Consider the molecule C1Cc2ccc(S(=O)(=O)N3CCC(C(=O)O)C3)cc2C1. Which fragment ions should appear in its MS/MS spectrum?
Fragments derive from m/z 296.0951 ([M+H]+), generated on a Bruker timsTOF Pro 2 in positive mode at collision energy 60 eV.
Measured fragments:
115.0547|100.0% C9H7+;
91.0549|55.8% C7H7+;
117.0702|24.3% C9H9+
